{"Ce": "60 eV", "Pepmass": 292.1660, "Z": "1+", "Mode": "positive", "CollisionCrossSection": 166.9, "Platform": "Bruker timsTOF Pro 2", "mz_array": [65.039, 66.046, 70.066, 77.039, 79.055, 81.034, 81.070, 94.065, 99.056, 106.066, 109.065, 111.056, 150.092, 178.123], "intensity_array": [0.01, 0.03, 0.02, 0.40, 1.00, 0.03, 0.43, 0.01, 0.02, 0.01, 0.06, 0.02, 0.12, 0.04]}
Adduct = [M+H]+
Candidate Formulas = C8H21N9OS (-0.9 ppm), C15H21N3O3 (+1.5 ppm), C13H18FN7 (-7.0 ppm), C15H24ClF2N (+7.5 ppm); 14 CHNOPSFCl formulas within 10 ppm
Formula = C15H21N3O3
Precursor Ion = C15H22N3O3+
Fragments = 150.092 C9H12NO+, 109.065 C7H9O+, 81.070 C6H9+, 79.055 C6H7+, 77.039 C6H5+
Groups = amide, pyrazole
Smiles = CC(C(=O)NC1COCC1Oc1cnn(C)c1)=C1CCC1
Name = 2-cyclobutylidene-N-[(3S,4S)-4-[(1-methyl-1H-pyrazol-4-yl)oxy]oxolan-3-yl]propanamide
